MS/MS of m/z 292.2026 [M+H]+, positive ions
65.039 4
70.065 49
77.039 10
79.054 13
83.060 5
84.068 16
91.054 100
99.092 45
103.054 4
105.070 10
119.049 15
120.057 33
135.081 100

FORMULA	C16H25N3O2
FRAGMENTS	135.081 C9H11O+, 120.057 C6H6N3+, 99.092 C5H11N2+, 91.054 C7H7+, 70.065 C4H8N+
SMILES	O(C)c1ccc(CN(C)C(=O)C2CNCCN2C)cc1C
INSTRUMENT	Bruker timsTOF Pro 2
COLLISION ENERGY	60 eV
CCS	171.4
